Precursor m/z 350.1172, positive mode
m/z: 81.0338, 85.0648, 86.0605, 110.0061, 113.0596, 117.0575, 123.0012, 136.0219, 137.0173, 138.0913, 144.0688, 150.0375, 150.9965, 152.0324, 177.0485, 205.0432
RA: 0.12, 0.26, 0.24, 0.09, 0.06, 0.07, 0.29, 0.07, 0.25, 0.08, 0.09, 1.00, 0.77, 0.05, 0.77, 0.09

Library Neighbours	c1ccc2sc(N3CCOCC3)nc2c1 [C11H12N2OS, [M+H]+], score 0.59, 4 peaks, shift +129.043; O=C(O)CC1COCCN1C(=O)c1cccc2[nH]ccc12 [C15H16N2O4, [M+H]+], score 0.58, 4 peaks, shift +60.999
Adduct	[M+H]+
Neutral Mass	349.1096
Formula	C16H19N3O4S
Smiles	O(C)C(C(=O)N1CCOCC1c1nc(-c2cccs2)no1)C1CC1
Instrument	Bruker timsTOF Pro 2
Collision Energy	40 eV
Ccs	179.8
